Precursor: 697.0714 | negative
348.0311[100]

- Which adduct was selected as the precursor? [2M-H]-
- Suggest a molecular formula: C13H16ClNO6S
- Annotate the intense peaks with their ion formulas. 348.0311 C13H15ClNO6S-
- MS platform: Bruker timsTOF Pro 2
- CE: 20 eV
- CCS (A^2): 236.6
